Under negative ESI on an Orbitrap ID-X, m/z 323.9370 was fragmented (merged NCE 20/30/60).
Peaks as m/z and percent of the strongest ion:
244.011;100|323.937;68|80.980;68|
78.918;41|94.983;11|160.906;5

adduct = [M-H]-
neutral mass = 324.9442
neutral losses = BrH (hydrogen bromide) to 244.011
formula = C9H12BrNO3S2
rdbe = 4
groups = sulfonamide, thiophene, aryl bromide
smiles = C1(CNS(=O)(=O)c2ccc(Br)s2)CCCO1
